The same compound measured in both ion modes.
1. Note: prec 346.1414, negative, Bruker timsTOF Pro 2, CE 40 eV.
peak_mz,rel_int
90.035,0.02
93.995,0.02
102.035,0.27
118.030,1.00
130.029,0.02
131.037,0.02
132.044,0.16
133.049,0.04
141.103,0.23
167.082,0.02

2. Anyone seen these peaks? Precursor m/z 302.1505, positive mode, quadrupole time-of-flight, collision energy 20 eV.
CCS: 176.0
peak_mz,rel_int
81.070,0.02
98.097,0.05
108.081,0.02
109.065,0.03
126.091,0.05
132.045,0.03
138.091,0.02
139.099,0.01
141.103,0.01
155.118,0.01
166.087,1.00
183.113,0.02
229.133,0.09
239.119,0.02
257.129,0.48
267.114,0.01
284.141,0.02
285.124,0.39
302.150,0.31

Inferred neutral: 301.1432 from 346.1414 as [M+HCOO]-, 301.1432 from 302.1505 as [M+H]+
{"formula": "C16H19N3O3", "fragments": "from the [M+HCOO]- precursor, 141.103 C7H13N2O-, 132.044 C8H6NO-, 118.030 C7H4NO-, 102.035 C7H4N-", "name": "1-[2-(4-cyanophenoxy)acetyl]-6-methylpiperidine-3-carboxamide", "smiles": "CC1CCC(C(N)=O)CN1C(=O)COc1ccc(C#N)cc1"}
